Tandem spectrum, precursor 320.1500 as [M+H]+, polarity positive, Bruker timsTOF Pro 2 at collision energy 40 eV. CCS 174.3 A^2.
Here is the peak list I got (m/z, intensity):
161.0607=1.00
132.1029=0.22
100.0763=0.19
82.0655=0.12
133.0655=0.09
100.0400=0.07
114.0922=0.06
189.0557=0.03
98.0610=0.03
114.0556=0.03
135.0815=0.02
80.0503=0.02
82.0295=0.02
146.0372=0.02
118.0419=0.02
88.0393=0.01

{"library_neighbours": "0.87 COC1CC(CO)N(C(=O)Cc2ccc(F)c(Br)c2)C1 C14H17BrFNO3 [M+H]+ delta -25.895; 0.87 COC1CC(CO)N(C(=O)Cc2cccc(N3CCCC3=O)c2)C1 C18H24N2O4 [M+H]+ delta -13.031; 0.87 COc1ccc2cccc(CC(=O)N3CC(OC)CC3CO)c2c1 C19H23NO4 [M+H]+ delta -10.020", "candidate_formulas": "C12H24F3NO3S (-0.6 ppm), C9H23ClFN5O4 (+1.5 ppm), C17H21NO5 (+2.4 ppm), C11H23F2NO7 (-4.8 ppm), C10H24ClF2N5S (+5.7 ppm); 32 CHNOPSFCl formulas within 10 ppm", "formula": "C17H21NO5", "fragments": "161.0607 C10H9O2+; 133.0655 C9H9O+; 132.1029 C6H14NO2+; 100.0763 C5H10NO+; 82.0655 C5H8N+", "smiles": "o1cc(CC(=O)N2CC(OC)CC2CO)c2ccc(OC)cc12", "name": "1-[(2S,4R)-2-(hydroxymethyl)-4-methoxypyrrolidin-1-yl]-2-(6-methoxy-1-benzofuran-3-yl)ethan-1-one"}
